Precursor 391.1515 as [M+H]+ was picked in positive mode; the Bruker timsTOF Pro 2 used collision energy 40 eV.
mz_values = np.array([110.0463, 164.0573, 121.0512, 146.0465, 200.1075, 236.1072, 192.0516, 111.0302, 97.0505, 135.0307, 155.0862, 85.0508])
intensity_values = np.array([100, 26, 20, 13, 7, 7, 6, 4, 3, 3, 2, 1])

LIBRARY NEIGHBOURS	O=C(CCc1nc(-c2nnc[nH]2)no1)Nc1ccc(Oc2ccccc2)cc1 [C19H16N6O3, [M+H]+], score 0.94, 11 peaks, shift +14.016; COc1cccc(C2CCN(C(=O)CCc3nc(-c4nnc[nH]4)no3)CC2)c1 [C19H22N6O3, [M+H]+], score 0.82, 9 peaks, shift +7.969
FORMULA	C20H18N6O3
FRAGMENTS	236.1072 C16H14NO+, 200.1075 C13H14NO+, 164.0573 C6H6N5O+, 146.0465 C6H4N5+, 110.0463 C3H4N5+
RDBE	15
SMILES	c1(Oc2cccc(NC(=O)CCc3nc(-c4nnc[nH]4)no3)c2)cccc(C)c1
